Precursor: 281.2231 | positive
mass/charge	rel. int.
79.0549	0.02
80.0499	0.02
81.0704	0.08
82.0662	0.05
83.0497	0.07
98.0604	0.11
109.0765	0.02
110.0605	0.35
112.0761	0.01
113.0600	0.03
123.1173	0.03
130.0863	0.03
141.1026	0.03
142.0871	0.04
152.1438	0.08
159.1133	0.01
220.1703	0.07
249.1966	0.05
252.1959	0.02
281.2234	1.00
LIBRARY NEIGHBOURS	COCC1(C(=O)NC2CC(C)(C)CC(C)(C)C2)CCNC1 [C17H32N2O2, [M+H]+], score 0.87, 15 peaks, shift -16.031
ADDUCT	[M+H]+
CANDIDATE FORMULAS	C9H28N8S (+0.2 ppm), C13H29FN2O3 (-1.4 ppm), C16H28N2O2 (+2.7 ppm), C11H29ClN6 (+5.7 ppm), C9H25FN8O (+8.2 ppm)
FORMULA	C16H28N2O2
FRAGMENTS	220.1703 C14H22NO+, 152.1438 C10H18N+, 110.0605 C6H8NO+, 98.0604 C5H8NO+, 81.0704 C6H9+
SMILES	C1CC2CCC(NC(=O)C3(COC)CCNC3)CC2C1
INSTRUMENT	Bruker timsTOF Pro 2
COLLISION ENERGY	stepped 20/40/60 eV
CCS	176.1
